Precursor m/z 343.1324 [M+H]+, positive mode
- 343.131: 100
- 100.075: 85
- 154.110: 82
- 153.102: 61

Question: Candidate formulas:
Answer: C15H22N2O5S (+0.5 ppm), C21H20F2S (-0.7 ppm), C14H24ClFO6 (+1.7 ppm), C8H20ClFN10S (-4.2 ppm); 39 CHNOPSFCl formulas within 5 ppm
Question: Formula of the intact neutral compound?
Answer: C15H22N2O5S
Question: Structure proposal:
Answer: c1ccc(S(=O)(=O)N2CC(O)C(N3CCOCC3)C2)c(OC)c1
Question: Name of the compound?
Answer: rac-(3R,4R)-1-(2-methoxybenzenesulfonyl)-4-(morpholin-4-yl)pyrrolidin-3-ol
Question: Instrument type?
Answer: Orbitrap ID-X
Question: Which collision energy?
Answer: NCE 30%
